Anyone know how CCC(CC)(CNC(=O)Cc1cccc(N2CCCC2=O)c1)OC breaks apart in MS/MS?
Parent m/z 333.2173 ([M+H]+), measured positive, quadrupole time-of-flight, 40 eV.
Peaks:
219.1133  4
202.0855  52
174.0922  100
159.0771  3
146.0954  8
120.0826  3
100.1113  21
Ion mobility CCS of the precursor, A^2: 277.1
